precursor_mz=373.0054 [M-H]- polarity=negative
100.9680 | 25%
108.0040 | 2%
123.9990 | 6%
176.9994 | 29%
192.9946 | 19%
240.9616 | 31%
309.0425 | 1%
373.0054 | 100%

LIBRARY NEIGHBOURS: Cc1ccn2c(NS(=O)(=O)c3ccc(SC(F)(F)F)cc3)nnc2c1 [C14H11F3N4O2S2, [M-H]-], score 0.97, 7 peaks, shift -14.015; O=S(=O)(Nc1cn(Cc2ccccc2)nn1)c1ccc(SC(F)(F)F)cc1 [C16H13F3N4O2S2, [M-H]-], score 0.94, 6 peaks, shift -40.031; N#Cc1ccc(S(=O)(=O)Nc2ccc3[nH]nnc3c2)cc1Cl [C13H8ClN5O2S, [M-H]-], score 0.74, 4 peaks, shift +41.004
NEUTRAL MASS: 374.0119
FORMULA: C13H9F3N4O2S2
SMILES: O=S(=O)(Nc1nnc2ccccn12)c1ccc(SC(F)(F)F)cc1
INSTRUMENT: Bruker timsTOF Pro 2
COLLISION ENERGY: 20/40/60 eV combined
CCS: 178.6
